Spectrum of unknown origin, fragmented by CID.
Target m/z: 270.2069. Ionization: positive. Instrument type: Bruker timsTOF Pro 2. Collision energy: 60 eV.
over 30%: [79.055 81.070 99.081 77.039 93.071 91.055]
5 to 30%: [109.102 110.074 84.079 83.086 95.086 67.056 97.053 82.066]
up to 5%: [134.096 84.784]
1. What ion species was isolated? [M+H]+
2. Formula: C15H27NO3
3. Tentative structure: CC1CC(C)C(C(=O)NCC(O)C2CCCCC2)O1
